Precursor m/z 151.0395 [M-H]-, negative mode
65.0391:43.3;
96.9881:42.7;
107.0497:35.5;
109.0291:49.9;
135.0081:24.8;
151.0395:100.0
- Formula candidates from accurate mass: C3H9ClN4O (+1.9 ppm), C6H10F2S (-2.3 ppm), C8H8O3 (-3.7 ppm)
- Identify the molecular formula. C8H8O3
- What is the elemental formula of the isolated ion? C8H7O3-
- Main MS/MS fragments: 107.0497 C7H7O-
- What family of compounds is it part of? Benzenoids > Benzene and substituted derivatives
- Known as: mandelic acid
- Structure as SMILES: O=C(O)C(O)c1ccccc1
- Occurs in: Pisolithus tinctorius, Pisolithus arhizus, Prunus zippeliana, among others
- Instrument: Orbitrap ID-X
- Which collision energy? NCE 30%
